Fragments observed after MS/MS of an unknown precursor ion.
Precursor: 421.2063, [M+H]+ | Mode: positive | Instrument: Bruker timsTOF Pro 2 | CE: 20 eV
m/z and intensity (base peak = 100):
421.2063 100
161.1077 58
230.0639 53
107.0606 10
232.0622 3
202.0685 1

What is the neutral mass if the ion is [M+H]+? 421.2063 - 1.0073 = 420.1990 Da.
Considering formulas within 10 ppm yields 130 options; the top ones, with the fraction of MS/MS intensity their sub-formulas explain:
C25H34Cl2O +0.8 ppm, 99%
C24H34ClO2P +1.3 ppm, 100%
C24H28N4OS +1.5 ppm, 100%
C16H24N10O4 +2.0 ppm, 97%
C14H29FN10S2 -2.8 ppm, 99%
Spectrum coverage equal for C24H28N4OS and C24H34ClO2P. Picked C24H28N4OS, +1.5 ppm, RDBE 13.
Main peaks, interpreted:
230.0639 C13H12NOS+, loss of C11H17N3
161.1077 C10H13N2+, loss of C14H16N2OS
107.0606 C6H7N2+, loss of C18H22N2OS
So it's Cc1ccc(-c2nc(C)c(C(=O)N(C)C3CCN(c4ccccn4)CC3)s2)c(C)c1, which fits C24H28N4OS.
